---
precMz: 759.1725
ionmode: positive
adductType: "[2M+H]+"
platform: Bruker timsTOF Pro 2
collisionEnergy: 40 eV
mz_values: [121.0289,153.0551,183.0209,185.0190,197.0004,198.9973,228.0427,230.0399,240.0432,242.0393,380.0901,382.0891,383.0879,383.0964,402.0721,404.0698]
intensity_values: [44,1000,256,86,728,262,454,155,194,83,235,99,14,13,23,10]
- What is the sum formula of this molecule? C18H18ClNO6
- Propose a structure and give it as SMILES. COC(=O)c1cc(CN(C)C(=O)c2cc(Cl)c3c(c2)OCCO3)oc1C
- Molecule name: methyl 5-{[1-(8-chloro-2,3-dihydro-1,4-benzodioxin-6-yl)-N-methylformamido]methyl}-2-methylfuran-3-carboxylate
